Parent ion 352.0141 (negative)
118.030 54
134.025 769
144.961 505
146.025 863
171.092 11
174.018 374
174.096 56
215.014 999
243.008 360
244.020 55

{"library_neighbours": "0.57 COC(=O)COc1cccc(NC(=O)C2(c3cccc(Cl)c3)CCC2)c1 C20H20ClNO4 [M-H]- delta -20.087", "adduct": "[M-H]-", "formula": "C16H13Cl2NO4", "precursor_ion": "C16H12Cl2NO4-", "smiles": "c1(NC(=O)c2cc(Cl)ccc2Cl)cccc(OCC(=O)OC)c1", "instrument": "Bruker timsTOF Pro 2", "collision_energy": "40 eV", "ccs": "182.8"}
